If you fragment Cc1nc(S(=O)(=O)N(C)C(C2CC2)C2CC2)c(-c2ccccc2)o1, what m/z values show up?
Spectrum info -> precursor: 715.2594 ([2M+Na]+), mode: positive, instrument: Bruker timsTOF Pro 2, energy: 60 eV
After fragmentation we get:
data = [(67.054, 17), (91.054, 2), (93.070, 12), (95.086, 74), (275.046, 100)]
CCS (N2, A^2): 263.5
